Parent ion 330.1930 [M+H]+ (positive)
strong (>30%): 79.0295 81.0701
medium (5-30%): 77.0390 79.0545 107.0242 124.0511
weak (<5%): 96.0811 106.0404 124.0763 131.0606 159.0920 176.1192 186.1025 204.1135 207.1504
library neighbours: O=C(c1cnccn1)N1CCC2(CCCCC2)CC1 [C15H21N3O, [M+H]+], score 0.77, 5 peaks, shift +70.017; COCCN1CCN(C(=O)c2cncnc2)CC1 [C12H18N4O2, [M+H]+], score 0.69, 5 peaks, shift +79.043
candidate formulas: C12H26F3N5S (-1.1 ppm), C17H23N5O2 (+1.7 ppm), C11H28ClN5O4 (+8.3 ppm); 26 CHNOPSFCl formulas within 10 ppm
formula: C17H23N5O2
precursor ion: C17H24N5O2+
fragments: 124.0511 C5H6N3O+, 107.0242 C5H3N2O+, 81.0701 C6H9+, 79.0545 C6H7+, 79.0295 C4H3N2+
smiles: CC(C)(C)c1noc(C2(NC(=O)c3cnccn3)CCCCC2)n1
instrument: Bruker timsTOF Pro 2
collision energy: 60 eV
ccs: 180.2
